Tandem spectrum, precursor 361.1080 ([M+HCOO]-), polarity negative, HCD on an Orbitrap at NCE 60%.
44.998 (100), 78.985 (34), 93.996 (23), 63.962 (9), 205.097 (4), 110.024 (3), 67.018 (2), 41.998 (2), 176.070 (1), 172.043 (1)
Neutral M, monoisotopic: 316.1093
Composition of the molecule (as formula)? C13H20N2O5S
For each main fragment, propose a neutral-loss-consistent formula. 205.097 C11H13N2O2-; 93.996 CH4NO2S-; 78.985 CH3O2S-; 63.962 O2S-
Tentative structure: O(C)C1(CNC(=O)c2ccoc2)CCN(S(C)(=O)=O)CC1
